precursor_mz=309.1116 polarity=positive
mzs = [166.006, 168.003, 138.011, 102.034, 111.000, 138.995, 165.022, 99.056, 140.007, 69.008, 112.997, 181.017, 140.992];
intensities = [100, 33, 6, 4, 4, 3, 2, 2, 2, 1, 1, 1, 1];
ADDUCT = [M+H]+
CANDIDATE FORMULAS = C14H17ClN4O2 (+1.0 ppm), C20H12N4 (-6.1 ppm), C13H18F2O6 (-9.2 ppm), C14H22ClFO2S (+9.8 ppm); 56 CHNOPSFCl formulas within 10 ppm
FORMULA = C14H17ClN4O2
GROUPS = amide, aniline nitrogen, benzene ring, aryl chloride
SMILES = CCc1noc(CNc2cc(Cl)ccc2C(=O)N(C)C)n1
INSTRUMENT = Bruker timsTOF Pro 2
COLLISION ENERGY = 40 eV
CCS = 167.9
